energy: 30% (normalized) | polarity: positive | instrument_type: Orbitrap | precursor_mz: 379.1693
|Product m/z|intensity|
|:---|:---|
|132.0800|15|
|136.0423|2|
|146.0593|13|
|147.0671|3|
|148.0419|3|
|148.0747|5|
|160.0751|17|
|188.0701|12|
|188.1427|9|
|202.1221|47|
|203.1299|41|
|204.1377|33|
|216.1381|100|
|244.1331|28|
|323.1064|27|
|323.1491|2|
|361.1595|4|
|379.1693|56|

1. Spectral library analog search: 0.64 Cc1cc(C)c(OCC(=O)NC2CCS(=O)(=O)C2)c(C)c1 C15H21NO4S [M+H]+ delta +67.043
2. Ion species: [M+H]+
3. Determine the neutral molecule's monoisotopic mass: 378.1613
4. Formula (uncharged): C19H26N2O4S
5. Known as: EiM08-38392
6. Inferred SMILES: CC(C)CCn1ccc2c(OCC(=O)NC3CCS(=O)(=O)C3)cccc21
